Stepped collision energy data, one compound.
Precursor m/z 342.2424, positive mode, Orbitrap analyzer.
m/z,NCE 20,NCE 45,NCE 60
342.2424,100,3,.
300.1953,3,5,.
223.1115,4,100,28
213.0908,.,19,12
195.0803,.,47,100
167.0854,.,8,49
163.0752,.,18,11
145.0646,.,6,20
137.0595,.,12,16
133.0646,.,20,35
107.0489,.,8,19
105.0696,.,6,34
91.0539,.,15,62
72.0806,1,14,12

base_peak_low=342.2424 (C22H32NO2+); base_peak_high=195.0803 (C14H11O+)
Ionized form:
[M+H]+
Formula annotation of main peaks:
223.1115 C16H15O+, 213.0908 C14H13O2+, 195.0803 C14H11O+, 167.0854 C13H11+, 163.0752 C10H11O2+, 145.0646 C10H9O+, 137.0595 C8H9O2+, 133.0646 C9H9O+
What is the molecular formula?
C22H31NO2
Canonical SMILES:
CC(C)N(CCC(c1ccccc1)c1cc(CO)ccc1O)C(C)C
Which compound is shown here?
Desfesoterodine
